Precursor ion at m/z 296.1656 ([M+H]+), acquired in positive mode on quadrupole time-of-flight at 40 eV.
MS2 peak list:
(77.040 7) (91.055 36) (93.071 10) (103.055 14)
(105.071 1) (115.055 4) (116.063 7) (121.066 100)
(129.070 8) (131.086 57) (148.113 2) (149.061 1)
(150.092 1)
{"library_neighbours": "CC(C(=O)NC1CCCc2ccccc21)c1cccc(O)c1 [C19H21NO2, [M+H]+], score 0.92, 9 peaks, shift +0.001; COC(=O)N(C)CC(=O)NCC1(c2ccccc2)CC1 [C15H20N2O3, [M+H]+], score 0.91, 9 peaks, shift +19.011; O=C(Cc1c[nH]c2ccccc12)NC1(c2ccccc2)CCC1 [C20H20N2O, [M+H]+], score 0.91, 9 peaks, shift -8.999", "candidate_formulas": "C19H21NO2 (+3.7 ppm), C11H25N3O4S (+5.9 ppm), C14H22ClN5 (+6.6 ppm), C14H19F2N5 (-8.6 ppm), C12H18FN7O (+8.9 ppm); 17 CHNOPSFCl formulas within 10 ppm", "formula": "C19H21NO2", "precursor_ion": "C19H22NO2+", "fragments": "131.086 C10H11+; 121.066 C8H9O+; 91.055 C7H7+", "smiles": "c1ccc(O)cc1C(C)C(=O)N1CCCC1c1ccccc1", "name": "2-(3-hydroxyphenyl)-1-(2-phenylpyrrolidin-1-yl)propan-1-one"}
